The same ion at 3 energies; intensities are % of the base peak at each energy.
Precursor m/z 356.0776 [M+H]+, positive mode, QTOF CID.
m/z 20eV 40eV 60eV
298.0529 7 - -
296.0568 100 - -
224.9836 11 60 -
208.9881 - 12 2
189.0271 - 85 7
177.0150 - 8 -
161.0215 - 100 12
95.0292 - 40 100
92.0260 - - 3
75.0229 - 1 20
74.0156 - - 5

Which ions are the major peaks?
296.0568 C11H13F3NO3S+, 224.9836 C7H4F3O3S+, 161.0215 C7H4F3O+, 75.0229 C6H3+
Empirical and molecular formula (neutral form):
C13H16F3NO5S
Please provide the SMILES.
COC(=O)C(NS(=O)(=O)c1ccc(OC(F)(F)F)cc1)C(C)C
